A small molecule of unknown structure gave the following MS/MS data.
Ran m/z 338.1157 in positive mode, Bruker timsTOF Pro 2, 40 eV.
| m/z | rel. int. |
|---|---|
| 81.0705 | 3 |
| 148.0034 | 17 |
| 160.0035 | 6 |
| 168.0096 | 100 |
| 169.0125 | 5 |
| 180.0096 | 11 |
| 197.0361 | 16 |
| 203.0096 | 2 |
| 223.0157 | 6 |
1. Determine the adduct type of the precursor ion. [M+H]+
2. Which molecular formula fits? C13H18F3N3O2S
3. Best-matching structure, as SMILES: O=C(NCCc1nc(C(F)(F)F)cs1)NC1CCC(O)CC1
